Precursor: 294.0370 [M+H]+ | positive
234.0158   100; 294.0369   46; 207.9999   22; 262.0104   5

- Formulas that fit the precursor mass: C12H11N3O2S2 (+1.6 ppm), C7H11F4N3OS2 (+6.0 ppm), C7H11F3NO6P (+7.2 ppm); 60 CHNOPSFCl formulas within 10 ppm
- Elemental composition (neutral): C12H11N3O2S2
- Assign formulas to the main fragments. 262.0104 C11H8N3OS2+; 234.0158 C10H8N3S2+; 207.9999 C8H6N3S2+
- Structure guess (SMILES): COC(C)C(=O)Nc1nc2ccc3scnc3c2s1
- Which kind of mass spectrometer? Bruker timsTOF Pro 2
- CE: 20 eV
- CCS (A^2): 163.9
